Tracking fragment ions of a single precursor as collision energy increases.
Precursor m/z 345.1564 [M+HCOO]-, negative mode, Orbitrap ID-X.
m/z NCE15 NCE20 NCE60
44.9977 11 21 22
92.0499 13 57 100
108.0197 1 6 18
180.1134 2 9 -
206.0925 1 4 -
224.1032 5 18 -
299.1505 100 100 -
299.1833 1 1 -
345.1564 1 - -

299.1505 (C16H19N4O2-) dominates at low energy and 92.0499 (C6H6N-) at high energy.
- Exercise: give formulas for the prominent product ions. 299.1505 C16H19N4O2-, 108.0197 C4H2N3O-, 92.0499 C6H6N-
- From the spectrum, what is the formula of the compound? C16H20N4O2
- Give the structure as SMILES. O=C(Nc1ccccc1)Nc1cnn(CC2CCOCC2)c1
